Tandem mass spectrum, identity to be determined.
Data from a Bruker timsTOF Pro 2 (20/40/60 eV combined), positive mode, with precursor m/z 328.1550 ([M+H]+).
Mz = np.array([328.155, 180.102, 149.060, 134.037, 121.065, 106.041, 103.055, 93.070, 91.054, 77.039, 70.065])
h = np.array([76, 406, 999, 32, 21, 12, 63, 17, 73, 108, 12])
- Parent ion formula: C19H22NO4+
- Propose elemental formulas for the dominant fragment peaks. 180.102 C10H14NO2+, 149.060 C9H9O2+, 134.037 C8H6O2+, 103.055 C8H7+, 91.054 C7H7+, 77.039 C6H5+
- Peaks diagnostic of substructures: 91.054 = benzyl/tropylium; 77.039 = phenyl
- What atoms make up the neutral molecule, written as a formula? C19H21NO4
- Determine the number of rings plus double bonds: 10
- SMILES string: CCc1ccc(C(=O)N(C)CC2COc3ccccc3O2)c(O)c1
